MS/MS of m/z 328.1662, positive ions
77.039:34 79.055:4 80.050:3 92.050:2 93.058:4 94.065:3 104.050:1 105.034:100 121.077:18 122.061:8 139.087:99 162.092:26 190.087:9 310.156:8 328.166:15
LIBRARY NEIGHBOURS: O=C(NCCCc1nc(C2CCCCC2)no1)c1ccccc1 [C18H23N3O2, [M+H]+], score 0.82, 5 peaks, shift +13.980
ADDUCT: [M+H]+
FORMULA: C18H21N3O3
DIAGNOSTIC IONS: 105.034 = benzoyl; 77.039 = phenyl
GROUPS: amide, alcohol, benzene ring, pyridine
NAME: (2S)-N-{[6-(hydroxymethyl)pyridin-2-yl]methyl}-2-(phenylformamido)butanamide
SMILES: CCC(NC(=O)c1ccccc1)C(=O)NCc1cccc(CO)n1
INSTRUMENT: Bruker timsTOF Pro 2
COLLISION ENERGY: 20/40/60 eV combined
CCS: 176.3
